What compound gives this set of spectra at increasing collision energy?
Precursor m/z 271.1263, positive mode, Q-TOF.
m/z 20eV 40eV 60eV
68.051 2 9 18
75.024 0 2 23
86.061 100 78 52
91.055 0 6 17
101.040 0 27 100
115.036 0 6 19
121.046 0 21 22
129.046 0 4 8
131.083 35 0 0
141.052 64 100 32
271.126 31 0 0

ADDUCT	[M+H]+
FRAGMENTS	141.052 C8H7F2+; 131.083 C5H11N2O2+; 115.036 C6H5F2+; 86.061 C4H8NO+; 68.051 C4H6N+
FORMULA	C13H16F2N2O2
SMILES	CC(NC(=O)C1CC(O)CN1)c1ccc(F)c(F)c1
NAME	N-[1-(3,4-difluorophenyl)ethyl]-4-hydroxypyrrolidine-2-carboxamide
